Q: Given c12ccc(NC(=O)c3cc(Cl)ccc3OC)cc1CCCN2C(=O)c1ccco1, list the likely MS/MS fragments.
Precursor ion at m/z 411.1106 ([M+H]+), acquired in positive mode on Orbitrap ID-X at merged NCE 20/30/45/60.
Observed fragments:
95.012 : 90, 95.049 : 24, 113.015 : 32, 125.986 : 38, 129.010 : 28, 139.006 : 52, 147.091 : 58, 169.005 : 999, 315.090 : 33, 316.098 : 30, 411.111 : 518
